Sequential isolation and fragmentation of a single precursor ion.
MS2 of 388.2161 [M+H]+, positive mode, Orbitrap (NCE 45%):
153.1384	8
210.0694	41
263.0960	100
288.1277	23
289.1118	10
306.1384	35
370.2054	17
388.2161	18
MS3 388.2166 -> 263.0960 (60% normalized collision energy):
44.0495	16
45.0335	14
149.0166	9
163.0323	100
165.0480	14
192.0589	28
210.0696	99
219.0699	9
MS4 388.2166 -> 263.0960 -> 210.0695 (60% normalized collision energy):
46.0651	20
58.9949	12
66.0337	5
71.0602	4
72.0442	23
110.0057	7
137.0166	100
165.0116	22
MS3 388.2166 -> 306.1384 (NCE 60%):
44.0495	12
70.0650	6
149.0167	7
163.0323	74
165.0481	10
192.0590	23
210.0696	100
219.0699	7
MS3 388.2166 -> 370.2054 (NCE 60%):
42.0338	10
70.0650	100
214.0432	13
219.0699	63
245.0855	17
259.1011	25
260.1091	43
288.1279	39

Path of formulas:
C20H30N5OS+ -(C8H15N)-> C12H15N4OS+ -(C3H3N)-> C9H12N3OS+
C20H30N5OS+ -(C6H10)-> C14H20N5OS+
C20H30N5OS+ -(H2O)-> C20H28N5S+
Formula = C20H29N5OS
Smiles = Cc1scc2nc(C(=O)N3CCN(C4CCCCC4)CC3)nc(N(C)C)c12
Name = 2-(4-CYCLOHEXYLPIPERAZINE-1-CARBONYL)-N,N,5-TRIMETHYLTHIENO[3,4-D]PYRIMIDIN-4-AMINE
